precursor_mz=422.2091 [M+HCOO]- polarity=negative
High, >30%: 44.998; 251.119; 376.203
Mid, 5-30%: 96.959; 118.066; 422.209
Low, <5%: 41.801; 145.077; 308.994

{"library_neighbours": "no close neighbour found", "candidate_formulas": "C18H30F3N3S (-0.9 ppm), C23H27N3O2 (+1.5 ppm), C20H31ClF3N (+3.1 ppm), C17H29F2N3O4 (-4.5 ppm), C18H27F4N3O (+5.0 ppm); 23 CHNOPSFCl formulas within 5 ppm", "formula": "C23H27N3O2", "neutral_losses": "CH2O2 (formic acid from the adduct) to 376.203", "smiles": "O=C(Nc1ccc2c(c1)CN(C(=O)c1ccccc1)CC2)NC1CCCCC1", "instrument": "Orbitrap ID-X", "collision_energy": "stepped or merged NCE 15/20/60"}
